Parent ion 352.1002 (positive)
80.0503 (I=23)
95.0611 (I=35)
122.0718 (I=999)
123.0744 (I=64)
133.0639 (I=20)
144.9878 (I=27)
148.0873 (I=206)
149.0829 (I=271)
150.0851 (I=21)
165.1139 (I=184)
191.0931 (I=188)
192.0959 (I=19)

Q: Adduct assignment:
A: [M+H]+
Q: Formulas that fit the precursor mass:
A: C15H24Cl2NO2P (+2.1 ppm), C15H18ClN5OS (+2.5 ppm), C17H19Cl2N3O (+6.9 ppm); 97 CHNOPSFCl formulas within 10 ppm
Q: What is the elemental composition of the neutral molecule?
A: C15H18ClN5OS
Q: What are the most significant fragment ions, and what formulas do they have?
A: 191.0931 C9H11N4O+, 165.1139 C8H13N4+, 149.0829 C7H9N4+, 148.0873 C8H10N3+, 122.0718 C6H8N3+
Q: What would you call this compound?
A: N-[2-(5-chlorothiophen-2-yl)ethyl]-4-(pyrimidin-2-yl)piperazine-1-carboxamide
Q: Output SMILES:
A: O=C(NCCc1ccc(Cl)s1)N1CCN(c2ncccn2)CC1
Q: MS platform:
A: Bruker timsTOF Pro 2
Q: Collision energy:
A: 40 eV
Q: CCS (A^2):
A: 170.6
